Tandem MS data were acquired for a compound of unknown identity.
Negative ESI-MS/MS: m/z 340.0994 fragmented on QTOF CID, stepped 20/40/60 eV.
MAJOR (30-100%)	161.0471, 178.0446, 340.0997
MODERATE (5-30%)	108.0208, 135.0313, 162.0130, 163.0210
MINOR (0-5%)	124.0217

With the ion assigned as [M-H]-, the free molecule has mass 340.0994 + 1.0073 = 341.1067.
Accurate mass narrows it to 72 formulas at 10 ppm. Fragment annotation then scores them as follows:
C19H16FNO4 +1.0 ppm, 100%
C15H15N7OS +2.3 ppm, 100%
C16H17F2NO5 -2.4 ppm, 100%
C14H16F5NO3 +4.8 ppm, 100%
On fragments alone C15H15N7OS and C19H16FNO4 are a draw. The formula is C15H15N7OS (+2.3 ppm, RDBE 12).
Interpreting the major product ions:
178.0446 C8H8N3S-, loss of C7H6N4O
162.0130 C7H4N3S-, loss of C8H10N4O
161.0471 C7H5N4O-, loss of C8H9N3S
135.0313 C5H3N4O-, loss of C10H11N3S
Candidate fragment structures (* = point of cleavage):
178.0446 *Nc1ncnc2sc(CC)cc12
162.0130 *Cc1cc2c(N*)ncnc2s1
161.0471 *C(C)c1nnc2c(=O)[nH]ccn12
135.0313 *c1nnc2c(=O)[nH]ccn12
Best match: CCc1cc2c(NC(C)c3nnc4c(=O)[nH]ccn34)ncnc2s1 [C15H15N7OS]
